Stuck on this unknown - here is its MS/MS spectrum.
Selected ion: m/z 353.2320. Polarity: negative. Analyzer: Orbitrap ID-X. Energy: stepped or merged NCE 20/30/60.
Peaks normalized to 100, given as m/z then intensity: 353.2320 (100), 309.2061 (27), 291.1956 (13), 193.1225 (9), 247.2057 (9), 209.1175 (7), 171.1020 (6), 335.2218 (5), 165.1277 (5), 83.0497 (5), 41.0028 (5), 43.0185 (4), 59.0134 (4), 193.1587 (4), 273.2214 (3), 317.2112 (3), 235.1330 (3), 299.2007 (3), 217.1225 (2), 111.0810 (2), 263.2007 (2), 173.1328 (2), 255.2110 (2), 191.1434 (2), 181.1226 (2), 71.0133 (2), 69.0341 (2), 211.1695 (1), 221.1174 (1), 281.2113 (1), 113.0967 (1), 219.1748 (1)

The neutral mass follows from [M-H]- as 353.2320 + 1.0073 = 354.2393 Da.
Candidate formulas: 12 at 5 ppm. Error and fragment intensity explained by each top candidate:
C13H31FN6O4 +0.5 ppm, 65%
C14H35N4O4P -0.9 ppm, 61%
C18H36F2O2S -3.2 ppm, 66%
C16H30N6O3 +3.8 ppm, 51%
C20H34O5 -3.8 ppm, 92%
The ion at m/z 273.2214 discriminates the candidates: C20H34O5 gives C19H29O-, while C18H36F2O2S offers no subformula.
Assigned: C20H34O5; ppm error -3.8; rings + double bonds 4.
Assign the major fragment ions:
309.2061 C18H29O4-, loss of C2H4O
291.1956 C18H27O3-, loss of C2H6O2
247.2057 C17H27O-, loss of C3H6O4
209.1175 C12H17O3-, loss of C8H16O2
193.1225 C12H17O2-, loss of C8H16O3
The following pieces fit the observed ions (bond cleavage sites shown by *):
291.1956 *CCCC=CCC1C(O)CC(O)C1C=CC(O)CCCC*
193.1225 *C=CC1C(O)CC(O)C1CC=CCC*
The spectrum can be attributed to (Z)-7-[(1R,3R,5S)-3,5-dihydroxy-2-[(E,3S)-3-hydroxyoct-1-enyl]cyclopentyl]hept-5-enoic acid, C20H34O5, CCCCCC(O)C=CC1C(O)CC(O)C1CC=CCCCC(=O)O.
Has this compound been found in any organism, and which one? Larix sibirica, Homo sapiens and others
